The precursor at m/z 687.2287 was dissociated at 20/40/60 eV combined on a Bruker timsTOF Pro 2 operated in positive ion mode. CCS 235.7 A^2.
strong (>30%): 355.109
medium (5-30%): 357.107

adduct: [2M+Na]+
neutral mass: 332.1195
formula: C17H20N2O3S
